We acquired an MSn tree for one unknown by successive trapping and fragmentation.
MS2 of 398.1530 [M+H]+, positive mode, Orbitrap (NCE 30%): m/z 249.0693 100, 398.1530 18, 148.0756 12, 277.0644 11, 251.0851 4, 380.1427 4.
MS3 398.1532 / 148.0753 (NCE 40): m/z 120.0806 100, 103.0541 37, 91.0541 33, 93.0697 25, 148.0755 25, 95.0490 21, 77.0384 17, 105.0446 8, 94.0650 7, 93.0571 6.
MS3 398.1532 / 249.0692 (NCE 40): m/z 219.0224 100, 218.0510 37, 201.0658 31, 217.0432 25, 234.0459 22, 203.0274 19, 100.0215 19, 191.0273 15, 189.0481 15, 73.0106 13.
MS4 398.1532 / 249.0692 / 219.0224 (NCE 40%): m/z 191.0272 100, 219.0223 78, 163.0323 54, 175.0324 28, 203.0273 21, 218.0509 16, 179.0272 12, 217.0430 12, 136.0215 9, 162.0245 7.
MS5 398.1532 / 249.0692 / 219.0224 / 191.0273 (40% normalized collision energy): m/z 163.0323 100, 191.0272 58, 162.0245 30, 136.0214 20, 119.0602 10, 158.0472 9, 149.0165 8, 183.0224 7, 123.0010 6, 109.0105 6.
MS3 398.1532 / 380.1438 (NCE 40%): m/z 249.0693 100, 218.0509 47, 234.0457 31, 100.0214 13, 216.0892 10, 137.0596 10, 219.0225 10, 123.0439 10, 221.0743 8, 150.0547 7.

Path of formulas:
C21H24N3O3S+, minus C12H14N2O2S gives C9H10NO+
C21H24N3O3S+, minus C9H11NO gives C12H13N2O2S+, minus C2H6 gives C10H7N2O2S+, minus CO gives C9H7N2OS+
C21H24N3O3S+, minus H2O gives C21H22N3O2S+
What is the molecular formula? C21H23N3O3S
Structural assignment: COc1ccc(OC)c(Nc2nc(CC(=O)Nc3cccc(C)c3C)cs2)c1
